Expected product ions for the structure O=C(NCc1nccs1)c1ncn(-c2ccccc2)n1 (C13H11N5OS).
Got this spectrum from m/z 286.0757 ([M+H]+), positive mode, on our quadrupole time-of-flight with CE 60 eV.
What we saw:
Dominant | 98.006 [C4H4NS+]
Intermediate | 172.050 [C9H6N3O+] / 117.045 / 92.050 / 90.034 / 77.039 [C6H5+]
Minor | 144.056 [C8H6N3+] / 65.039
CCS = 167.4
